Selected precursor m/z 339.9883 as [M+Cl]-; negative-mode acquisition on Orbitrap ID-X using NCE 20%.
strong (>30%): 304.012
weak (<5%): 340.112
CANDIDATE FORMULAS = C14H9ClFN3S (-0.2 ppm), C13H11Cl2F2NO (+1.1 ppm), C11H7ClF3N3O2 (+3.3 ppm), C12H8N3O5P (-4.1 ppm); 28 CHNOPSFCl formulas within 5 ppm
FORMULA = C14H9ClFN3S
PRECURSOR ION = C14H9Cl2FN3S-
RDBE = 11
SMILES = Fc1ccc(Nc2nnc(-c3ccc(Cl)cc3)s2)cc1
